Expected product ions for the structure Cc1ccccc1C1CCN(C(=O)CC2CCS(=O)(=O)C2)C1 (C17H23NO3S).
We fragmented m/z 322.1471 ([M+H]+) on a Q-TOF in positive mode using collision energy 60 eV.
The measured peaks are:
145.1019 <100>(C11H13+) 228.1390 <63>(C15H18NO+) 105.0703 <60>(C8H9+) 130.0783 <44>(C10H10+) 117.0710 <39>(C9H9+)
96.0450 <38>(C5H6NO+) 91.0548 <19>(C7H7+) 143.0859 <16>(C11H11+) 200.1439 <16>(C14H18N+) 129.0697 <14>(C10H9+)
133.0321 <14>(C5H9O2S+) 115.0548 <14>(C9H7+)
Collision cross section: 178.1
